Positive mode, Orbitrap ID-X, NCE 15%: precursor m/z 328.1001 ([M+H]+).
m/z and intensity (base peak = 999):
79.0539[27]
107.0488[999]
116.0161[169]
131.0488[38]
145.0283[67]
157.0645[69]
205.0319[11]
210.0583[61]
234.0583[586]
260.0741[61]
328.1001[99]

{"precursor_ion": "C18H18NO3S+", "formula": "C18H17NO3S", "rdbe": "11", "smiles": "N1(C(=O)c2cc3ccccc3o2)CCSC(c2ccco2)CC1"}
